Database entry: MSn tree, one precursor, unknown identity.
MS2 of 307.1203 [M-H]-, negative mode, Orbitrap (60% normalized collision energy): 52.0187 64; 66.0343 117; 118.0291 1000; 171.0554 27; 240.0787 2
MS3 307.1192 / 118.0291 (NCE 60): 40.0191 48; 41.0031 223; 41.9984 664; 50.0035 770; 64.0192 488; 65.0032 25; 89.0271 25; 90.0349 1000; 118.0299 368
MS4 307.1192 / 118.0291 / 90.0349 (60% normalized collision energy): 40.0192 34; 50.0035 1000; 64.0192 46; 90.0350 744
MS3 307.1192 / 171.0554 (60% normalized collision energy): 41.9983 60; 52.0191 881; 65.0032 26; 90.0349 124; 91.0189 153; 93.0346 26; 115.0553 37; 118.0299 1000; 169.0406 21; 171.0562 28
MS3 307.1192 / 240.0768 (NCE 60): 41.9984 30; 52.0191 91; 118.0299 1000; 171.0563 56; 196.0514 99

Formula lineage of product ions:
C17H15N4O2-, minus C10H11N3O gives C7H4NO-, minus CO gives C6H4N-
C17H15N4O2-, minus C7H8N2O gives C10H7N2O-
C17H15N4O2-, minus C4H5N gives C13H10N3O2-
Q: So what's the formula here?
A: C17H16N4O2
Q: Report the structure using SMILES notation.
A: O=C(NCCn1cccc1)c1[nH]nc2c1COc1ccccc1-2
